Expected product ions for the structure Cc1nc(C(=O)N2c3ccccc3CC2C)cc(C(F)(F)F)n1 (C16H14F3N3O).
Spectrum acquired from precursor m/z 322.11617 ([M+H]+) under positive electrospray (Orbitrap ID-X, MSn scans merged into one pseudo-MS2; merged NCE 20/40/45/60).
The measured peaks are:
[68.99461, 5] [CF3+]
[91.05401, 11] [C7H7+]
[115.05393, 15] [C9H7+]
[117.05720, 6] [C8H7N+]
[118.06485, 17] [C8H8N+]
[133.08818, 8] [C9H11N+]
[136.03653, 15]
[143.07258, 4] [C10H9N+]
[159.09110, 6]
[160.07544, 11] [C10H10NO+]
[161.03186, 15] [C6H4F3N2+]
[304.10557, 67] [C16H13F3N3+]
[322.11552, 100] [C16H15F3N3O+]
